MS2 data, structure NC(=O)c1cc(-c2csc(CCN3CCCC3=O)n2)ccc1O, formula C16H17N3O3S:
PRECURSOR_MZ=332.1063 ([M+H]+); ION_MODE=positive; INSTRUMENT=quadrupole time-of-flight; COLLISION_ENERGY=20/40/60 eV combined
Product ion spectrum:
-----
(77.0388,2) (C6H5+)
(121.0115,24)
(149.0063,6)
(173.0299,5) (C10H7NS+)
(174.0378,39) (C10H8NS+)
(176.0352,2)
(177.0007,2)
(186.0382,3) (C11H8NS+)
(202.0328,46) (C11H8NOS+)
(230.0275,100) (C12H8NO2S+)
(232.0233,6)
(247.0537,38) (C12H11N2O2S+)
(249.0514,3)
(315.0796,38) (C16H15N2O3S+)
(317.0791,3)
(332.1065,41) (C16H18N3O3S+)
-----
